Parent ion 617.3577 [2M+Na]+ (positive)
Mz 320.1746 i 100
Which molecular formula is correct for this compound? C18H23N3O
Which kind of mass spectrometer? Bruker timsTOF Pro 2
CE: 20/40/60 eV combined
Collision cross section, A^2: 253.6
